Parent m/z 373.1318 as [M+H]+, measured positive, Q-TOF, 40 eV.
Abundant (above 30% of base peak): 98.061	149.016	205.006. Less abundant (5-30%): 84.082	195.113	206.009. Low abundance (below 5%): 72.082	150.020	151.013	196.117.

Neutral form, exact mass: 372.1241
Any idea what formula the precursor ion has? C20H22ClN2O3+
Fragment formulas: 205.006 C11H6ClO2+, 195.113 C10H15N2O2+, 149.016 C9H6Cl+, 98.061 C5H8NO+, 84.082 C5H10N+
The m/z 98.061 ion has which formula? C5H8NO+
Which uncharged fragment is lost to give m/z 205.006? C9H16N2O
What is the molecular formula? C20H21ClN2O3
How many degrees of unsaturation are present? 11
Detected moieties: amide; benzene ring; pyrrolidine; furan; aryl chloride
Structural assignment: c1cc(-c2ccccc2Cl)oc1C(=O)N1CCC(C(=O)N2CCCC2)C1
